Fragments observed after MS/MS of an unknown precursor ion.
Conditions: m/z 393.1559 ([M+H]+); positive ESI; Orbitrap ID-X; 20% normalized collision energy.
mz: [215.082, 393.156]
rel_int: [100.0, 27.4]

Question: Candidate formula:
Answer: C21H20N4O4
Question: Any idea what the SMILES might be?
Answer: CN1C(=O)COc2cc(NC(=O)CCCc3nc(=O)c4ccccc4[nH]3)ccc21
